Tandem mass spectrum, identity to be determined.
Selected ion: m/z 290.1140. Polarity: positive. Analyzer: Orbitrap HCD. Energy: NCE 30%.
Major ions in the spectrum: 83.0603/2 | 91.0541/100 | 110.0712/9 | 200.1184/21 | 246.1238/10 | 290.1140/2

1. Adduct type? [M+H]+
2. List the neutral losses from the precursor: CO2 (carbon dioxide) to 246.1238
3. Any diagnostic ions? 110.0712 = histidine immonium; 91.0541 = benzyl/tropylium
4. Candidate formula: C14H15N3O4
5. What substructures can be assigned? carboxylic acid, carbamate, benzene ring, imidazole
6. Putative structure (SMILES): c1nc[nH]c1CC(NC(=O)OCc1ccccc1)C(=O)O
7. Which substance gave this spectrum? Z-His-OH
